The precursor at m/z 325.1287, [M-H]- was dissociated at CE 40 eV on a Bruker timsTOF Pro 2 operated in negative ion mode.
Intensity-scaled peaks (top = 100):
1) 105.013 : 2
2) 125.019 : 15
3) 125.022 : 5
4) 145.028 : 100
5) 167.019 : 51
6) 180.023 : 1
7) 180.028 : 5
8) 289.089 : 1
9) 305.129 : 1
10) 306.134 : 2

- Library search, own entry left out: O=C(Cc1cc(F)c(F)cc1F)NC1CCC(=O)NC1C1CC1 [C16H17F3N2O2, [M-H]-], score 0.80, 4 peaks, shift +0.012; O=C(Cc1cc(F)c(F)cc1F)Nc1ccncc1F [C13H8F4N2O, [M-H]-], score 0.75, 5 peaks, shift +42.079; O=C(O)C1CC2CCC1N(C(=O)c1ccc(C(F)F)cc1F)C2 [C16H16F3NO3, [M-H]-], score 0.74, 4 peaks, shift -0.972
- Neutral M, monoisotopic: 326.1354
- Formula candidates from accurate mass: C15H17F3N4O (+1.6 ppm), C9H19FN6O6 (+3.0 ppm), C10H24ClN6O2P (-8.3 ppm), C14H19FN4O4 (-9.4 ppm); 48 CHNOPSFCl formulas within 10 ppm
- Molecular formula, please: C15H17F3N4O
- What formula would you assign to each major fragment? 180.028 C9H4F2NO-; 145.028 C7H4F3-; 125.019 C7H3F2-
- Structural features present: amide; benzene ring; aryl fluoride
- SMILES: CC(C)c1nnc(CNC(=O)Cc2cc(F)c(F)cc2F)n1C
- Any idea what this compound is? N-{[4-methyl-5-(propan-2-yl)-4H-1,2,4-triazol-3-yl]methyl}-2-(2,4,5-trifluorophenyl)acetamide
